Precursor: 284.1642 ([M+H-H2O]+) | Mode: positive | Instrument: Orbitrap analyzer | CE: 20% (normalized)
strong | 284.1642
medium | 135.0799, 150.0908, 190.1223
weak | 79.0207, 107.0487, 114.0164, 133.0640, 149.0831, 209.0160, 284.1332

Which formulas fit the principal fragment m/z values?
190.1223 C12H16NO+, 150.0908 C9H12NO+, 149.0831 C9H11NO+, 135.0799 C9H11O+, 107.0487 C7H7O+
To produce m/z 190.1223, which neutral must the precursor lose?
C6H6O
Suggest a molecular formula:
C18H23NO3
What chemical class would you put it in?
Benzene and substituted derivatives / Phenylpropanes
Which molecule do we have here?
isoxsuprine
SMILES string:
CC(COc1ccccc1)NC(C)C(O)c1ccc(O)cc1
